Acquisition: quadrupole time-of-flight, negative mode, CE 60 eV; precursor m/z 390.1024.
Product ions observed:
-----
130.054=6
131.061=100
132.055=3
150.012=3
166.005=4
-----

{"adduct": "[M+HCOO]-", "candidate_formulas": "C8H15ClF3N9O (+0.5 ppm), C18H17ClFN3O (-0.6 ppm), C16H13F2N5O2 (+1.4 ppm), C14H18F2N3O3P (-3.4 ppm), C11H16FN7O3S (+6.6 ppm); 76 CHNOPSFCl formulas within 10 ppm", "formula": "C18H17ClFN3O", "fragments": "150.012 C8H5ClN-, 131.061 C8H7N2-", "smiles": "Cc1nc2ccccc2n1CCNC(=O)Cc1c(F)cccc1Cl", "name": "2-(2-chloro-6-fluorophenyl)-N-[2-(2-methyl-1H-1,3-benzodiazol-1-yl)ethyl]acetamide"}
